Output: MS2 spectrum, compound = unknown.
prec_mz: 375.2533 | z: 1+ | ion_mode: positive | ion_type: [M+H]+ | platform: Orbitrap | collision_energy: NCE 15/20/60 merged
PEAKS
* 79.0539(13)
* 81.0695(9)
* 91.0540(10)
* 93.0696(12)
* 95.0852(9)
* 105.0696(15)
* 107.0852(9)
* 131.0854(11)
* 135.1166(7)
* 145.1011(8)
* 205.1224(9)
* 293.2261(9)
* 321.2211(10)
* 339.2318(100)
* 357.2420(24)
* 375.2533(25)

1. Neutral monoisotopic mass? 374.2457
2. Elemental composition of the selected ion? C23H35O4+
3. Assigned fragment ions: 357.2420 C23H33O3+; 339.2318 C23H31O2+; 105.0696 C8H9+
4. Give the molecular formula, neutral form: C23H34O4
5. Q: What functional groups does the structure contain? lactone; alcohol; steroid-type tetracycle
6. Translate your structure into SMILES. CC12CCC(O)CC1CCC1C2CCC2(C)C(C3=CC(=O)OC3)CCC12O
7. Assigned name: Uzarigenin
8. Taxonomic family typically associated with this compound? Apocynaceae
